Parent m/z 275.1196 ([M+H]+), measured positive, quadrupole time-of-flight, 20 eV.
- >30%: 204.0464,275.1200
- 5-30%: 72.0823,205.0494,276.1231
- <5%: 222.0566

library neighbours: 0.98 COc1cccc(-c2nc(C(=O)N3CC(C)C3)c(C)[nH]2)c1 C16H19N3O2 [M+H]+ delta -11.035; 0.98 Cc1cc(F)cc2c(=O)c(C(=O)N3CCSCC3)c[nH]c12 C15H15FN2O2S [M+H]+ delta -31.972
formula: C15H15FN2O2
precursor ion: C15H16FN2O2+
fragments: 204.0464 C11H7FNO2+, 72.0823 C4H10N+
rdbe: 9
smiles: Cc1cc(F)cc2c(=O)c(C(=O)N3CCCC3)c[nH]c12
